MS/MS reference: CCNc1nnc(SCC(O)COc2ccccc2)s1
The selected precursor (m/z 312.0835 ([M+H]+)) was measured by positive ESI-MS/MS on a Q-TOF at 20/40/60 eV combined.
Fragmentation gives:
strong (>30%): 77.0390 105.0702 133.0652 162.0158 218.0419 312.0842
medium (5-30%): 88.0221 294.0735
